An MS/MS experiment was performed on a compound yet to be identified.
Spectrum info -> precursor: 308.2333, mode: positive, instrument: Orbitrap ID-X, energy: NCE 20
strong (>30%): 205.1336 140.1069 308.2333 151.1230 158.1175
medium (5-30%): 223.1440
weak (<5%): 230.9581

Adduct [M+H]+ -> M = 308.2333 - 1.0073 = 307.2260 Da
Even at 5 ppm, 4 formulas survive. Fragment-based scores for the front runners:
C17H29N3O2 +0.2 ppm, 99%
C10H29N9S -2.1 ppm, 0%
C12H30ClN7 +2.9 ppm, 34%
C14H30FN3O3 -3.6 ppm, 16%
Under C17H29N3O2, m/z 140.1069 reads as C8H14NO+; under C12H30ClN7 it has no valid formula.
C17H29N3O2 was retained as the molecular formula: +0.2 ppm, RDBE 5, best fragment agreement.
Subformula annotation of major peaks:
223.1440 C12H19N2O2+, loss of C5H11N
205.1336 C12H17N2O+, loss of C5H13NO
158.1175 C8H16NO2+, loss of C9H14N2
151.1230 C9H15N2+, loss of C8H15NO2
140.1069 C8H14NO+, loss of C9H16N2O
Match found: C17H29N3O2 / C=C(C)Cc1c(C)nn(CCC(=O)NC(CO)C(C)C)c1C
Record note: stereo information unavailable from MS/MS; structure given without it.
